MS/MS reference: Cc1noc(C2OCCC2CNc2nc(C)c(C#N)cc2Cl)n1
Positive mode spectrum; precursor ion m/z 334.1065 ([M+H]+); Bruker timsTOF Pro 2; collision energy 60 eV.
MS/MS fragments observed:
dominant [above 30% of base peak]	180.0332, 151.0064, 123.9954
intermediate [5-30%]	117.0454, 153.0221, 144.0556, 83.0493, 106.0535, 115.0295, 90.0344, 105.0446
Collision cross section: 172.0
